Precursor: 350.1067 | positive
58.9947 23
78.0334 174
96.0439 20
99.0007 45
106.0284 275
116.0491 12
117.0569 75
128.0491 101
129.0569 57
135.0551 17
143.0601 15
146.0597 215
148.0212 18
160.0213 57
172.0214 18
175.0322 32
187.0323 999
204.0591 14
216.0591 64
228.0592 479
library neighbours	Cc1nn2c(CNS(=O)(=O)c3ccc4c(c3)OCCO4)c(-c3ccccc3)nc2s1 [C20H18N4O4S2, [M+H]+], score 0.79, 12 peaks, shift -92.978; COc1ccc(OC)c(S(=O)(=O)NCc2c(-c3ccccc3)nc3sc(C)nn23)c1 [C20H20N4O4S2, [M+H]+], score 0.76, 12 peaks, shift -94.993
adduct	[M+H]+
formula	C18H15N5OS
fragments	228.0592 C12H10N3S+, 216.0591 C11H10N3S+, 106.0284 C6H4NO+, 78.0334 C5H4N+
smiles	Cc1nn2c(CNC(=O)c3cccnc3)c(-c3ccccc3)nc2s1
name	N-({2-METHYL-6-PHENYLIMIDAZO[2,1-B][1,3,4]THIADIAZOL-5-YL}METHYL)PYRIDINE-3-CARBOXAMIDE
instrument	Orbitrap ID-X
collision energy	60% (normalized)
